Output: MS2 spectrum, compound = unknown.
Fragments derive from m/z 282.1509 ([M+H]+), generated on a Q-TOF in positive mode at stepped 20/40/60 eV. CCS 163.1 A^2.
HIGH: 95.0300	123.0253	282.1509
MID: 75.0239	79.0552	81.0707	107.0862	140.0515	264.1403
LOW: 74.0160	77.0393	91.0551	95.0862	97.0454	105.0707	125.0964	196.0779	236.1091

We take [M+H]+, so the intact neutral weighs 282.1509 - 1.0073 = 281.1436 Da.
Against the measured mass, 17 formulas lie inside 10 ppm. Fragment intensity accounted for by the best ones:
C12H21F2NO4 -0.9 ppm, 86%
C15H20FNO3 +3.2 ppm, 100%
C8H17F2N7O2 +8.7 ppm, 89%
Selected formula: C15H20FNO3 (error +3.2 ppm, RDBE 6).
Going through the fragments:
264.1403 C15H19FNO2+, loss of water (H2O)
140.0515 C7H7FNO+, loss of C8H14O2
125.0964 C8H13O+, loss of C7H8FNO2
123.0253 C7H4FO+, loss of C8H17NO2
95.0862 C7H11+, loss of C8H10FNO3
95.0300 C6H4F+, loss of C9H17NO3
81.0707 C6H9+, loss of C9H12FNO3
Pretty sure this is O=C(NC(CCO)C1CCOCC1)c1ccc(F)cc1 - formula checks out as C15H20FNO3.
